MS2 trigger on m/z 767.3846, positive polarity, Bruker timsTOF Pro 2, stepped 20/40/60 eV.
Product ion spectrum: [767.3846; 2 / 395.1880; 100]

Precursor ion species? [2M+Na]+. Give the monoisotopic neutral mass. 372.1973. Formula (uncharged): C17H26F2N4O3. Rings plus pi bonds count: 6.
